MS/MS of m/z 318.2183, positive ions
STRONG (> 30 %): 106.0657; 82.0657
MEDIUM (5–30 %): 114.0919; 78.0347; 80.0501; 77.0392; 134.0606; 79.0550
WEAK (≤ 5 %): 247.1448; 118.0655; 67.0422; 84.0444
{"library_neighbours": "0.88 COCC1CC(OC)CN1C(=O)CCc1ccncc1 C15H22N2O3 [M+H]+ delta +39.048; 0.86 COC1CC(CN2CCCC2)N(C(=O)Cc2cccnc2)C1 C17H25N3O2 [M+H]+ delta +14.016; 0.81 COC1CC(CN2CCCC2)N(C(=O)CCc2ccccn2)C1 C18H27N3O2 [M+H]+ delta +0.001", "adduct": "[M+H]+", "formula": "C18H27N3O2", "fragments": "134.0606 C8H8NO+, 114.0919 C6H12NO+, 106.0657 C7H8N+, 82.0657 C5H8N+, 80.0501 C5H6N+, 79.0550 C6H7+, 78.0347 C5H4N+, 77.0392 C6H5+", "smiles": "C(C1CC(OC)CN1C(=O)CCc1ccncc1)N1CCCC1", "instrument": "Bruker timsTOF Pro 2", "collision_energy": "60 eV", "ccs": "172.1"}
